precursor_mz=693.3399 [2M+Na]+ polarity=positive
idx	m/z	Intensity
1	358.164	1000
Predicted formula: C19H21N5O. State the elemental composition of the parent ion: C38H42N10NaO2+. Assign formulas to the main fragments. 358.164 C19H21N5NaO+. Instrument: Bruker timsTOF Pro 2. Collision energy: stepped 20/40/60 eV. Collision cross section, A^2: 255.5.
